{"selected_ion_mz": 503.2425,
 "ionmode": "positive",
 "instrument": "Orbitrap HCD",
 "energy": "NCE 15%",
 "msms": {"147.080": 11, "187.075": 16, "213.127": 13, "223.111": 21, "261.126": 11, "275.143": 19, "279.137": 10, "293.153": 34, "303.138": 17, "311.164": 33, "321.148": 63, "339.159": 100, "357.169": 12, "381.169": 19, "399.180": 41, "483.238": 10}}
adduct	[M+H]+
candidate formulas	C27H30F4N4O (-0.7 ppm), C32H35FO2S (+2.1 ppm), C28H35FO7 (-2.9 ppm); 128 CHNOPSFCl formulas within 5 ppm
formula	C28H35FO7
smiles	CC(=O)OCC(=O)C12OC3(CCCC3)OC1CC1C3CCC4=CC(=O)C=CC4(C)C3(F)C(O)CC12C
name	amcinonide
